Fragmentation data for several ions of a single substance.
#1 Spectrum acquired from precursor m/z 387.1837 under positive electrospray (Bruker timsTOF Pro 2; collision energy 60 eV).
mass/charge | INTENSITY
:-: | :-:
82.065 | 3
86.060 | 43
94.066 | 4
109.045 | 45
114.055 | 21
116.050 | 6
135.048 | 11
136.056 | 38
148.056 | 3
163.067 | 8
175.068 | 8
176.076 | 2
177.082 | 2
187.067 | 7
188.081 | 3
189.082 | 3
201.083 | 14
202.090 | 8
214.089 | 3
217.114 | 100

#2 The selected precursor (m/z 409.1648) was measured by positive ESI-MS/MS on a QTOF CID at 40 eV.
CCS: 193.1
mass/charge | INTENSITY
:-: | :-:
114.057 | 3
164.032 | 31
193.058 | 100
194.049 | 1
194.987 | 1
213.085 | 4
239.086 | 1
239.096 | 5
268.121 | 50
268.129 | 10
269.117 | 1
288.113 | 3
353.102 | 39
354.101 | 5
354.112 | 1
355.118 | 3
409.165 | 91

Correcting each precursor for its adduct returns 386.1764 from 387.1837 as [M+H]+; 386.1756 from 409.1648 as [M+Na]+.
MolecularFormula: C20H23FN4O3. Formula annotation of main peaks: from the [M+H]+ precursor, 217.114 C13H14FN2+; 201.083 C12H10FN2+; 114.055 C5H8NO2+; 109.045 C7H6F+; 86.060 C4H8NO+. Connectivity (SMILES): CC1(C)CN(C(=O)CN2CCOCC2=O)C1c1nccn1-c1cccc(F)c1.
